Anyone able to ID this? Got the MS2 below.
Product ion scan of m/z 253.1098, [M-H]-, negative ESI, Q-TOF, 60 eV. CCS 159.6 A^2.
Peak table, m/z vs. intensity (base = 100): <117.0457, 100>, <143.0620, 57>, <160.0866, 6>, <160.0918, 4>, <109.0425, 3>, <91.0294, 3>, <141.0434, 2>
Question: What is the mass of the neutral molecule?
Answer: 254.1168
Question: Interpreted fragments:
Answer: 143.0620 C9H7N2-, 117.0457 C7H5N2-
Question: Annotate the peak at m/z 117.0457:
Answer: C7H5N2-
Question: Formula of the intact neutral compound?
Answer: C14H14N4O
Question: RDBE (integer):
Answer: 10
Question: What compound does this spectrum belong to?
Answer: N-[1-(1H-1,3-benzodiazol-2-yl)ethyl]-1H-pyrrole-2-carboxamide
Question: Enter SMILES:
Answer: CC(NC(=O)c1ccc[nH]1)c1nc2ccccc2[nH]1
